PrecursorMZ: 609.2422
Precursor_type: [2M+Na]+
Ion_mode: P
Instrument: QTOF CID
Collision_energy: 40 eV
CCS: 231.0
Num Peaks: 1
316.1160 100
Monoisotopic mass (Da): 293.1263. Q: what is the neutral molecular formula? C15H19NO5.
